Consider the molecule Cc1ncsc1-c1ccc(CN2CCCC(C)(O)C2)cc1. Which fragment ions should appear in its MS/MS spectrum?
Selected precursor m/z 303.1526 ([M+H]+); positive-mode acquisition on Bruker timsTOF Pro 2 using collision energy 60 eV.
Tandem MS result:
|m/z|Abund|
|-----|-----|
|188.054|1000|
|128.063|896|
|161.043|420|
|117.071|284|
|115.055|189|
|127.055|144|
|173.030|122|
|146.019|120|
|160.034|99|
|148.023|73|
|91.055|68|
|187.046|65|
|154.066|54|
|144.081|47|
|134.019|45|
|186.038|42|
Collision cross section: 177.8
